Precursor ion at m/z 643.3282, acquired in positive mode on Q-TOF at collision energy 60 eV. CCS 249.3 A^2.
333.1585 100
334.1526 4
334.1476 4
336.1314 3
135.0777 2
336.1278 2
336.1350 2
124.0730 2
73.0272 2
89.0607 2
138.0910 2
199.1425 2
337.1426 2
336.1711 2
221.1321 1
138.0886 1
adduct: [2M+Na]+
formula: C16H23FN2O3
groups: alcohol; urea; benzene ring; pyrrolidine; aryl fluoride
smiles: CC(COc1ccc(F)cc1)NC(=O)N1CCC(C(C)O)C1
